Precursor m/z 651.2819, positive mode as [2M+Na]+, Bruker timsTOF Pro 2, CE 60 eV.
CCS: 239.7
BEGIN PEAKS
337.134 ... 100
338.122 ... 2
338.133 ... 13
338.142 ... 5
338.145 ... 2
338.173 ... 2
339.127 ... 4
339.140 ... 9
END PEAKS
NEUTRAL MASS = 314.1453
FORMULA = C18H22N2OS
RDBE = 9
